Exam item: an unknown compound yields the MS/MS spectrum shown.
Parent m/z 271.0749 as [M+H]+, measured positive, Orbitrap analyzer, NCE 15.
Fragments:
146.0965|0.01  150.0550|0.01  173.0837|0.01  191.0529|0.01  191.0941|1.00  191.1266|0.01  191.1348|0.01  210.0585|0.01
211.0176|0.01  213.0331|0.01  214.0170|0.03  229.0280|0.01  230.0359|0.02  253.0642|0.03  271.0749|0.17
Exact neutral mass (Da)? 270.0674. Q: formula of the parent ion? C11H15N2O4S+. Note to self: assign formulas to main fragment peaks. 191.0941 C11H13NO2+. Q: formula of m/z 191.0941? C11H13NO2+. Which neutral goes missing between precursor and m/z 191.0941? H2NO2S. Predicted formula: C11H14N2O4S. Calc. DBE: 6. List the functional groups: carboxylic acid; aniline nitrogen; sulfonamide; benzene ring. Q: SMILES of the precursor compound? C=CCN(C)c1ccc(S(N)(=O)=O)cc1C(=O)O.
